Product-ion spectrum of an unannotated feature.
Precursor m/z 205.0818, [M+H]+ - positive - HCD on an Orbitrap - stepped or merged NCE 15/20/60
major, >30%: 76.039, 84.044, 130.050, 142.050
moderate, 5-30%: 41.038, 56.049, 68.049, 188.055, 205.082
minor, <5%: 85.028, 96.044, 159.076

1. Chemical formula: C7H12N2O5
2. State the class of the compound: Organic acids and derivatives > Carboxylic acids and derivatives
3. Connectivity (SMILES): NC(CCC(=O)NCC(=O)O)C(=O)O
4. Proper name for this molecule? gamma-Glu-Gly
5. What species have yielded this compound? Dietes robinsoniana, Dietes iridioides, among others
